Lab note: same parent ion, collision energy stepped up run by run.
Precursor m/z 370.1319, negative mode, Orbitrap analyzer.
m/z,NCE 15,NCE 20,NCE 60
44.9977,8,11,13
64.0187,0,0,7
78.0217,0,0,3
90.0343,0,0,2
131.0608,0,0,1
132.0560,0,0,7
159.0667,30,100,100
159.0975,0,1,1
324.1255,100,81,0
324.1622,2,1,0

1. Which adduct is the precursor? [M+HCOO]-
2. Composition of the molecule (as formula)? C17H16FN5O
3. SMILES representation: O=C(NCCc1ccc(F)cc1)c1ccc2nnc(C3CC3)n2n1
4. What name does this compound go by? 3-cyclopropyl-N-[2-(4-fluorophenyl)ethyl]-[1,2,4]triazolo[4,3-b]pyridazine-6-carboxamide
